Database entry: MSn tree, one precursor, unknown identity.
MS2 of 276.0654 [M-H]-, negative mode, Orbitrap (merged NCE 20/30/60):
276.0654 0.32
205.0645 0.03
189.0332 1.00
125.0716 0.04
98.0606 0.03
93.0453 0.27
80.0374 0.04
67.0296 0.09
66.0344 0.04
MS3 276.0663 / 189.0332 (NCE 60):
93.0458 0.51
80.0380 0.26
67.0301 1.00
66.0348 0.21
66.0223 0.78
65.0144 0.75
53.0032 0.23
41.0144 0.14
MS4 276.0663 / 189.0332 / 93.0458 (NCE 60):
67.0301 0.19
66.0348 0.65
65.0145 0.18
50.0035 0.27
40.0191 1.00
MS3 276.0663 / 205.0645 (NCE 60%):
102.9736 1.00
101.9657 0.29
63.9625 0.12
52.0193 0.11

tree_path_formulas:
C9H14N3O5S-, minus C3H5NO2 gives C6H9N2O3S-, minus CH4O3S gives C5H5N2-
{"formula": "C9H15N3O5S", "smiles": "COCCn1cc(S(=O)(=O)N(C)CC(=O)O)cn1"}
